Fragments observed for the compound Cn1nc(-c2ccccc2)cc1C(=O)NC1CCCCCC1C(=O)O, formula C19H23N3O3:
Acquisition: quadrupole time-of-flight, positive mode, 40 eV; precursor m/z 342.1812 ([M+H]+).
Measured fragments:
MINOR (below 5%): 91.0551 [C7H7+], 132.0818, 157.0770 [C10H9N2+] | MODERATE (5-30%): 95.0867 [C7H11+], 116.0505, 118.0659 [C8H8N+], 123.0813 [C8H11O+], 202.0982 [C11H12N3O+], 203.0884 | MAJOR (above 30% of base peak): 159.0927 [C10H11N2+], 185.0721 [C11H9N2O+], 228.0779 [C12H10N3O2+], 342.1823 [C19H24N3O3+]
